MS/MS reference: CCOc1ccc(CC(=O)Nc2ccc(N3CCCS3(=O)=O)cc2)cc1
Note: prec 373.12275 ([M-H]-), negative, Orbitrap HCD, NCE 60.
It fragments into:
LARGE, 30-100%: m/z 63.96183 [O2S-]
MEDIUM, 5-30%: m/z 106.04177 [C7H6O-] / 173.07120 [C10H9N2O-]
